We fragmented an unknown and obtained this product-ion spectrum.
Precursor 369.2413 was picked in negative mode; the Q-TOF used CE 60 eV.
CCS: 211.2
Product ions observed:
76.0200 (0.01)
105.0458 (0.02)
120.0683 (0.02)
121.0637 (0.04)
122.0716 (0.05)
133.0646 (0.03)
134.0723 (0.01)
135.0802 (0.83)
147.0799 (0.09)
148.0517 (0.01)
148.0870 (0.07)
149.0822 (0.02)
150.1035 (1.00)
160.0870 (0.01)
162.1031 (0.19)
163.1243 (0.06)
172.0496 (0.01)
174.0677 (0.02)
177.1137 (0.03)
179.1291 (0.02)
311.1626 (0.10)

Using [M-H]-, the arithmetic 369.2413 + 1.0073 gives 370.2486 Da for M.
28 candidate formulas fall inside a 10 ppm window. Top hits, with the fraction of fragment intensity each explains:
C20H30N6O +1.3 ppm, 100%
C18H35N4O2P -3.2 ppm, 99%
C19H34N2O5 +4.9 ppm, 99%
Fragments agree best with C20H30N6O, which has 9 rings plus double bonds and a +1.3 ppm error.
Can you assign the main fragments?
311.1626 C16H19N6O-, loss of C4H10
163.1243 C10H15N2-, loss of C10H14N4O
162.1031 C9H12N3-, loss of C11H17N3O
150.1035 C8H12N3-, loss of C12H17N3O
148.0870 C8H10N3-, loss of C12H19N3O
122.0716 C6H8N3-, loss of C14H21N3O
Substructures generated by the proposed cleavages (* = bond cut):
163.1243 *c1ccc(N(CC)CCC)nc1
162.1031 *CCC(CC*)c1n[nH]c(CC)n1
These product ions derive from CCCN(CC)c1ccc(C(=O)N2CCC(c3n[nH]c(CC)n3)CC2)cn1, molecular formula C20H30N6O.
